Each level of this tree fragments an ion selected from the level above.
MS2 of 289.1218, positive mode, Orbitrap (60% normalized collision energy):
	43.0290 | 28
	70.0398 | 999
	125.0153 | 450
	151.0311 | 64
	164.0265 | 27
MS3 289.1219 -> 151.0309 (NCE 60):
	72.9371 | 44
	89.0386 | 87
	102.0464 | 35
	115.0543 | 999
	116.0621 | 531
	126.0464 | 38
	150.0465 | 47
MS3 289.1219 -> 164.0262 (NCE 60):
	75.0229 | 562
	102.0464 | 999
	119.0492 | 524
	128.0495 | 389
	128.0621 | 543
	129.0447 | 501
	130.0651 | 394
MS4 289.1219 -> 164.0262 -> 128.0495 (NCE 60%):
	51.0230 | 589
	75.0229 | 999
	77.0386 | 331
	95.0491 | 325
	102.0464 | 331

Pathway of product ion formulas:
C15H18ClN4+ -(C6H11N3)-> C9H7ClN+ -(ClH)-> C9H6N+
Q: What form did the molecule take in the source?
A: [M+H]+
Q: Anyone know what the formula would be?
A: C15H17ClN4
Q: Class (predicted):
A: Benzenoids > Benzene and substituted derivatives > Halobenzenes
Q: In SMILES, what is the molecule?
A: C(n1cncn1)C(C#N)(CCCC)c1ccc(Cl)cc1
Q: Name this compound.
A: Myclobutanil
